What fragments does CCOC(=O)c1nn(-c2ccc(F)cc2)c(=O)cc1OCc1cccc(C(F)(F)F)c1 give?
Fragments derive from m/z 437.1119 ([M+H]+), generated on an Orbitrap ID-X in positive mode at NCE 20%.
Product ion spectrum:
low abundance (<5%) | 373.079 [C19H12F3N2O3+]
less abundant (5-30%) | 251.046 [C11H8FN2O4+]	409.080 [C19H13F4N2O4+]
abundant (>30%) | 437.112 [C21H17F4N2O4+]	159.042 [C8H6F3+]
